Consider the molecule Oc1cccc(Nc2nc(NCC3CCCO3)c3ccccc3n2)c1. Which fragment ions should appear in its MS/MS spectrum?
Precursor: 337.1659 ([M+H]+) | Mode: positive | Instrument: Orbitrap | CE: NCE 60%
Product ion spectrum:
43.0175:236 55.0540:41 57.0694:185 67.0537:339 84.0802:44 85.0642:300 110.0595:138 119.0601:40 135.0547:83 144.0551:51 208.0870:65 210.1026:44 218.0711:74 236.0818:732 253.1080:999 265.1084:161 274.0974:54 277.1093:47 291.1244:45 337.1671:81
